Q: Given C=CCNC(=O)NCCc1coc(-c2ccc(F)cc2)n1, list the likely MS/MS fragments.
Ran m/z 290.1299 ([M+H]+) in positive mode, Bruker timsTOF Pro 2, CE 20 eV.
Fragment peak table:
large, >30%: 178.0672 [C10H9FNO+]; 233.0728 [C12H10FN2O2+]
medium, 5-30%: 190.0670 [C11H9FNO+]; 207.0935 [C11H12FN2O+]
small, <5%: 290.1297 [C15H17FN3O2+]
